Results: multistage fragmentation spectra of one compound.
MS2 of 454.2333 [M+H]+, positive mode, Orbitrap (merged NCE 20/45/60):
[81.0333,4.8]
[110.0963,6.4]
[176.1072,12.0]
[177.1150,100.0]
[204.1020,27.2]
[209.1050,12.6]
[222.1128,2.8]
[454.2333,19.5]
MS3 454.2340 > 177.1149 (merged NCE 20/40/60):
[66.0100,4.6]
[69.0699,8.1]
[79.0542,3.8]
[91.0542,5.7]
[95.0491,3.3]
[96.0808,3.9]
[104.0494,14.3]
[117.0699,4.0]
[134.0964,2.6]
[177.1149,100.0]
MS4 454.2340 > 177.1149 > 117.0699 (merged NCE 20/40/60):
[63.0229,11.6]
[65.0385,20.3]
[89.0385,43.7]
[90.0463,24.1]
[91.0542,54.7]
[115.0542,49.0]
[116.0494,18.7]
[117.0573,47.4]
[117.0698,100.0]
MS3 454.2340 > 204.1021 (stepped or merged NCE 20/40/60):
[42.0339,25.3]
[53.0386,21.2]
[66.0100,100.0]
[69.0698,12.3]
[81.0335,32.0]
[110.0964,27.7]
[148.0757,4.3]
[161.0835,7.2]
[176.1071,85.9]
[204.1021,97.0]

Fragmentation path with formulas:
C25H32N3O5+ -(C14H17N2O4)-> C11H15NO+ -(C2H6NO)-> C9H9+
FORMULA	C25H31N3O5
SMILES	CCc1cc(-c2noc(-c3cc(OC)nc(C4CCCC4)c3)n2)cc(C)c1OCC(O)CO
NAME	Cenerimod
